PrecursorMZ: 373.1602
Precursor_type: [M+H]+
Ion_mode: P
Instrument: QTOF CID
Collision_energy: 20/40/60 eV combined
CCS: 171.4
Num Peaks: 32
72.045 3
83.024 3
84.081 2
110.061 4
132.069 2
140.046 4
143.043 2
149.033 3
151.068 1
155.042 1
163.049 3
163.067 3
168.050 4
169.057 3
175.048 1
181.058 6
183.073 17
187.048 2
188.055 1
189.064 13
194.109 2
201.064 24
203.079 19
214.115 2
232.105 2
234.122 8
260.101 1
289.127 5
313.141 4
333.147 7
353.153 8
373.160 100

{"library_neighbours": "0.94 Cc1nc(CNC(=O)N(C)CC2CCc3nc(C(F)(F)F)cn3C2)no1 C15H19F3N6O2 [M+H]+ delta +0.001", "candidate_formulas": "C15H19F3N6O2 (+2.1 ppm), C15H22F2N6OS (-3.9 ppm), C18H18F2N6O (+5.1 ppm); 96 CHNOPSFCl formulas within 10 ppm", "formula": "C15H19F3N6O2", "smiles": "Cc1noc(CNC(=O)N(C)CC2CCc3nc(C(F)(F)F)cn3C2)n1"}
